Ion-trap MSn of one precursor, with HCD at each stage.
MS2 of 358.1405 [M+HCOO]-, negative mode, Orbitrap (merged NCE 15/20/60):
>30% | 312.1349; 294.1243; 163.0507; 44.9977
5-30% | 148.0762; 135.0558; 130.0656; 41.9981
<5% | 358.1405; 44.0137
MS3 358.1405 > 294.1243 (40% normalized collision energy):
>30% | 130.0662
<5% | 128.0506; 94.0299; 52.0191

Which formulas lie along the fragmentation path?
C18H20N3O5- -(CH4O3)-> C17H16N3O2-
Q: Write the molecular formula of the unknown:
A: C17H19N3O3
Q: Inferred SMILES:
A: c1ccc2c(c1)CC(O)C2NC(=O)NCc1ccnc(OC)c1
